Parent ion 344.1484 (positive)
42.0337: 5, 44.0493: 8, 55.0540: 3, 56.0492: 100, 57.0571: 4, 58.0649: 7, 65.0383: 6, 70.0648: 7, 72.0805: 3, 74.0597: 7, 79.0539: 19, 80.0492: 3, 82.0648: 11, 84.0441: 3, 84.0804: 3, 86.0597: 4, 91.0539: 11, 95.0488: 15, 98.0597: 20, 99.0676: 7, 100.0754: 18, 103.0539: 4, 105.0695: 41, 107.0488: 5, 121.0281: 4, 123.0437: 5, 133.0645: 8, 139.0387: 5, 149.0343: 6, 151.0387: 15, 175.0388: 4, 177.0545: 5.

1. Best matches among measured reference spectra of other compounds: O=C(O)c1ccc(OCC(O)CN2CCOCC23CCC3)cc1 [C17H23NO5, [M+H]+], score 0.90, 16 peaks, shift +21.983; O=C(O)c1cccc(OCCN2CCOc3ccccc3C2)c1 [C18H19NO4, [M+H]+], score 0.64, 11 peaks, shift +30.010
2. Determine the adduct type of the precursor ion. [M+H]+
3. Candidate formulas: C14H22ClN5O3 (0.0 ppm), C19H21NO5 (-2.5 ppm), C10H20F3N7OS (+2.7 ppm), C10H23FN5O5P (-2.8 ppm), C12H27ClN3O4P (-4.8 ppm); 25 CHNOPSFCl formulas within 5 ppm
4. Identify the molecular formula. C19H21NO5
5. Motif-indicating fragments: 91.0539 = benzyl/tropylium
6. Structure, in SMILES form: C(C(O)COc1ccc(C(=O)O)cc1)N1CCOc2ccccc2C1
7. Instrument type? Orbitrap ID-X
8. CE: NCE 60%
